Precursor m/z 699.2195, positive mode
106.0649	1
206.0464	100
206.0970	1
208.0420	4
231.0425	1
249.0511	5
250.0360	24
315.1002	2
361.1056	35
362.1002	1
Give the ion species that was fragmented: [2M+Na]+
Write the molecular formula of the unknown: C15H19ClN4O3
What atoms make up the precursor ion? C30H38Cl2N8NaO6+
Proposed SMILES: O=C(NC1(C(=O)O)CCCC1)c1nc(N2CCCC2)ncc1Cl
MS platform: Bruker timsTOF Pro 2
CE: 60 eV
CCS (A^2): 263.9
